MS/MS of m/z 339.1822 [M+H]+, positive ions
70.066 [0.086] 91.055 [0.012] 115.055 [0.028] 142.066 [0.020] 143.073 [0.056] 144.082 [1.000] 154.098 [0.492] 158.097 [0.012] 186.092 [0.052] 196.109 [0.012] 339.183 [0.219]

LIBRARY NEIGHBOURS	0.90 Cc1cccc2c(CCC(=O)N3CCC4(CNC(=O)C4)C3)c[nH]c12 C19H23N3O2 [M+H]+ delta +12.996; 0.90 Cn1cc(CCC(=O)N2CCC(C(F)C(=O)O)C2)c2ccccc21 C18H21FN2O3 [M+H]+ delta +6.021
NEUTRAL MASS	338.1743
CANDIDATE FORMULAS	C19H22N4O2 (+1.9 ppm), C12H27FN6S2 (+7.9 ppm), C15H18N10 (+9.9 ppm); 39 CHNOPSFCl formulas within 10 ppm
FORMULA	C19H22N4O2
FRAGMENTS	186.092 C12H12NO+, 154.098 C7H12N3O+, 144.082 C10H10N+, 143.073 C10H9N+, 70.066 C4H8N+
SMILES	Cc1nc(C2CCCN2C(=O)CCc2c[nH]c3c(C)cccc23)no1
NAME	1-[2-(5-methyl-1,2,4-oxadiazol-3-yl)pyrrolidin-1-yl]-3-(7-methyl-1H-indol-3-yl)propan-1-one
INSTRUMENT	Bruker timsTOF Pro 2
COLLISION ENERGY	stepped 20/40/60 eV
CCS	174.2
